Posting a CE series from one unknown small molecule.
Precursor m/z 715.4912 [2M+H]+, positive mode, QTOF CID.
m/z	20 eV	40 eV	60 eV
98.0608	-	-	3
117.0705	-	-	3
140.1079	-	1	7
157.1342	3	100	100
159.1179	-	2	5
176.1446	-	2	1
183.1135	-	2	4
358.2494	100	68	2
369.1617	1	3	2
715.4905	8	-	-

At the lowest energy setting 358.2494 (C21H32N3O2+) is the base peak; at the highest, 157.1342 (C8H17N2O+) is.
Fragments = 358.2494 C21H32N3O2+, 157.1342 C8H17N2O+
Formula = C21H31N3O2
Smiles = CCCN1CC(CNC(=O)NCC2CCc3ccccc3CC2)CC1=O
Name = 3-[(5-oxo-1-propylpyrrolidin-3-yl)methyl]-1-({6,7,8,9-tetrahydro-5H-benzo[7]annulen-7-yl}methyl)urea
